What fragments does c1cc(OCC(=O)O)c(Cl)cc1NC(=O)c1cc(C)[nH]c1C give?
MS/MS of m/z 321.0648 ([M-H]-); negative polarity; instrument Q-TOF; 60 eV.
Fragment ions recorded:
strong (>30%): 94.066 132.008 167.986
medium (5-30%): 89.003 140.998 142.006
weak (<5%): 139.989
CCS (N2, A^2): 164.4
